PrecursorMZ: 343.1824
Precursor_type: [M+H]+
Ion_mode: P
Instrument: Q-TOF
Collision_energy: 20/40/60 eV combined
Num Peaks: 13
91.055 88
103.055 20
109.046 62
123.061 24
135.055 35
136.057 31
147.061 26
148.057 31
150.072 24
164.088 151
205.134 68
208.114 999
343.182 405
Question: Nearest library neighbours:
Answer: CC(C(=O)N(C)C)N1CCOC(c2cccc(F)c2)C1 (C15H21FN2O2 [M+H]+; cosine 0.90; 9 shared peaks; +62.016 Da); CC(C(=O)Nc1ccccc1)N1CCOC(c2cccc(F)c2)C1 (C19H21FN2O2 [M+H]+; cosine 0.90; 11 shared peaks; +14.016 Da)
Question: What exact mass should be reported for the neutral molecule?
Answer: 342.1744
Question: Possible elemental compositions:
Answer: C20H23FN2O2 (+2.2 ppm), C10H24F2N8OS (-3.1 ppm), C10H21F3N8O2 (+3.4 ppm); 46 CHNOPSFCl formulas within 10 ppm
Question: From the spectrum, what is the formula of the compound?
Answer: C20H23FN2O2
Question: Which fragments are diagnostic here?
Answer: 109.046 = fluorobenzyl
Question: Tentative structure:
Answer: CC(C(=O)NCc1ccccc1)N1CCOC(c2cccc(F)c2)C1
